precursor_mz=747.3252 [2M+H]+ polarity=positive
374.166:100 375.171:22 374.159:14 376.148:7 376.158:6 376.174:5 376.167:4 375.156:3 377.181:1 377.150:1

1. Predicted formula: C18H23N5O2S
2. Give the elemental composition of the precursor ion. C36H47N10O4S2+
3. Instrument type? Bruker timsTOF Pro 2
4. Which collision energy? 20 eV
